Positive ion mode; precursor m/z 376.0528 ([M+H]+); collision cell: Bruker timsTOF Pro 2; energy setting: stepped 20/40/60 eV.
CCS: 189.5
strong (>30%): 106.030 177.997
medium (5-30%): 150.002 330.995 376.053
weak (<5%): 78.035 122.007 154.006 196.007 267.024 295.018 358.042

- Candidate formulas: C10H14FNO13 (+1.6 ppm), C9H18ClF3NO7P (-1.7 ppm), C17H14ClN3O3S (+2.9 ppm), C14H14FNO8S (+8.3 ppm), C10H19ClN3O6PS (+9.2 ppm); 164 CHNOPSFCl formulas within 10 ppm
- Identify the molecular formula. C17H14ClN3O3S
- MS2 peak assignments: 330.995 C15H8ClN2O3S+, 177.997 C8H4NO2S+, 150.002 C7H4NOS+
- In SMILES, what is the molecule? O=C(Nc1cc(C(=O)N(C)C)ccc1Cl)c1csc(-c2ccco2)n1
